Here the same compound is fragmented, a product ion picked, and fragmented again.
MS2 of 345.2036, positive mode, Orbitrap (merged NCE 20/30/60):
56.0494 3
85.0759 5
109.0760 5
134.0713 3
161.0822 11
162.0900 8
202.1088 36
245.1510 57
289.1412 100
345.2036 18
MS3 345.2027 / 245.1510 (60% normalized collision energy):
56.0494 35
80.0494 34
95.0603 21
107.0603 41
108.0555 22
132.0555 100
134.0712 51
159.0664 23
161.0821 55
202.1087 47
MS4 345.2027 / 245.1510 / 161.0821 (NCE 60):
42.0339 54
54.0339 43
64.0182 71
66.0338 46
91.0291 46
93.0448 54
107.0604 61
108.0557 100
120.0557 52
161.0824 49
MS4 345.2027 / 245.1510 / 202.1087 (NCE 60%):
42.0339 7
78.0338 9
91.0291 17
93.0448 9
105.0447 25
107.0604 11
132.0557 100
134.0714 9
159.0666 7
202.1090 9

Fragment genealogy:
C17H25N6O2+, minus C5H8O2 gives C12H17N6+, minus C4H8N2 gives C8H9N4+
C17H25N6O2+, minus C5H8O2 gives C12H17N6+, minus C2H5N gives C10H12N5+
- Give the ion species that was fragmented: [M+H]+
- Best-fit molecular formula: C17H24N6O2
- Which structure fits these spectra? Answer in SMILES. Cn1cc(-c2cncc(N3CCN(C(=O)OC(C)(C)C)CC3)n2)cn1
- Substance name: tert-butyl 4-[6-(1-methyl-1H-pyrazol-4-yl)pyrazin-2-yl]piperazine-1-carboxylate
